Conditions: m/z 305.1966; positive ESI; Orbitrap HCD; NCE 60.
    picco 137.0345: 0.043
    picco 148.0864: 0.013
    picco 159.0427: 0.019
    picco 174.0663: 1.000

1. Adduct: [M+H]+
2. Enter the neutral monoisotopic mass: 304.1899
3. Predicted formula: C16H24N4O2
4. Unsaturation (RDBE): 7
5. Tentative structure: CCCN(CC(C)(C)O)C(=O)Nc1ccn2cc(C)nc2c1
